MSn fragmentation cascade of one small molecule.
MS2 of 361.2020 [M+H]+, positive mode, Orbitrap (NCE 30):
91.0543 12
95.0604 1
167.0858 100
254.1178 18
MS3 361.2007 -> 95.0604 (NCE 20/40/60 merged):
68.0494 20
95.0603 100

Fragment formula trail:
C22H25N4O+ -(C17H18N2O)-> C5H7N2+
1. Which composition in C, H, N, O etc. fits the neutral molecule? C22H24N4O
2. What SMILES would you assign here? O=C(NCCc1cnc[nH]1)C1CN(C(c2ccccc2)c2ccccc2)C1
